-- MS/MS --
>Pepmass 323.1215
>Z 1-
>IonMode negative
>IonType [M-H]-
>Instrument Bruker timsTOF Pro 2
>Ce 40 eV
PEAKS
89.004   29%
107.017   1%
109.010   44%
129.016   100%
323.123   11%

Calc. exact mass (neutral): 324.1285
Anyone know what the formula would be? C16H18F2N2O3
Ring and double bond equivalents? 8
Tentative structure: C1CN(C(=O)C2CC2)CCC1NC(=O)c1c(F)ccc(O)c1F
Name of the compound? N-(1-cyclopropanecarbonylpiperidin-4-yl)-2,6-difluoro-3-hydroxybenzamide
